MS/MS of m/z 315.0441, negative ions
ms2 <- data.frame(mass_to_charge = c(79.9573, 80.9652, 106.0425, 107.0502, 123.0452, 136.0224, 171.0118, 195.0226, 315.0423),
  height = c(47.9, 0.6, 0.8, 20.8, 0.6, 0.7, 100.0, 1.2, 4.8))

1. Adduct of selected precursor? [M-H]-
2. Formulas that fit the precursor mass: C13H14F2N2OS2 (-0.6 ppm), C15H12N2O4S (-1.3 ppm), C16H5FN6O (+1.5 ppm), C9H13N6O3PS (+2.0 ppm), C9H15Cl2FN4O3 (+2.7 ppm); 43 CHNOPSFCl formulas within 5 ppm
3. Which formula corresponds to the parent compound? C15H12N2O4S
4. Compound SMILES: Cc1ccc(S(=O)(=O)Nc2nc3ccccc3c(=O)o2)cc1
5. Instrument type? Orbitrap ID-X, MSn scans merged into one pseudo-MS2
6. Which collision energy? NCE 20/30/40/60 merged
